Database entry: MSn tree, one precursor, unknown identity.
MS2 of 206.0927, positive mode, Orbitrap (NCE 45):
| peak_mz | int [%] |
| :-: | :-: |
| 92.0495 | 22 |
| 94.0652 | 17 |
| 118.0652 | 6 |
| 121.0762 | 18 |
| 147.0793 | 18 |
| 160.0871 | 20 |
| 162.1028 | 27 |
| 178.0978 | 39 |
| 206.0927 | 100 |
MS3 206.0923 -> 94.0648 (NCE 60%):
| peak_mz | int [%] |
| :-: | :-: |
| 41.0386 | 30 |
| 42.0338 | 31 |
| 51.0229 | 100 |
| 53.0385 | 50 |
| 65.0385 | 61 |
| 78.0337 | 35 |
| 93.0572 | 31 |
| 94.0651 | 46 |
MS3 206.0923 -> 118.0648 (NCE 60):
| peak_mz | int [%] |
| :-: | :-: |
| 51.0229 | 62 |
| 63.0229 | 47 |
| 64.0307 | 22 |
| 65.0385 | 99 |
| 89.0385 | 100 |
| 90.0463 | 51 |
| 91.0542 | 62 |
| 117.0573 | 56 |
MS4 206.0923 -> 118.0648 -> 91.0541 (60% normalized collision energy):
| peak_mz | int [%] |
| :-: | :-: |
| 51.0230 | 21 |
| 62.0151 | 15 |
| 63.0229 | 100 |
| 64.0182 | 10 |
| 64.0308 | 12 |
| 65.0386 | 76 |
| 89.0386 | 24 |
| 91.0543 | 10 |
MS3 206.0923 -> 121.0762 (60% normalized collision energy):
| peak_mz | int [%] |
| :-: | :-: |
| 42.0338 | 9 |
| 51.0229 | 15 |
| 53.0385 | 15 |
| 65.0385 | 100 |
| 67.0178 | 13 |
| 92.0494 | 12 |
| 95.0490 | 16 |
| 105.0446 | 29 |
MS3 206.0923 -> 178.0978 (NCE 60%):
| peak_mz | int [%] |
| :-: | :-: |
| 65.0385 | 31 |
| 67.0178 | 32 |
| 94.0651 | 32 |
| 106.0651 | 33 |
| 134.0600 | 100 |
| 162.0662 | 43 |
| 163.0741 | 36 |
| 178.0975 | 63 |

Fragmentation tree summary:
C10H12N3O2+ -(CO)-> C9H12N3O+
In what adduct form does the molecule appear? [M+H]+. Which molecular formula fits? C10H11N3O2. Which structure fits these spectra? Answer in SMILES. Cc1cc(C(=O)O)c2c(C)nn(C)c2n1.
